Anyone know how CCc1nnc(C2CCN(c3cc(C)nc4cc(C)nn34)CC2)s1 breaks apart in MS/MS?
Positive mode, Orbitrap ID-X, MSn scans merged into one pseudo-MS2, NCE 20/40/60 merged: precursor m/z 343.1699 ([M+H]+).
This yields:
42.034 9
54.034 10
65.038 10
66.034 21
71.990 11
107.060 9
148.087 10
175.098 100
181.079 90
187.098 20
188.118 77
189.113 8
215.129 13
229.145 71
256.156 99
343.170 99
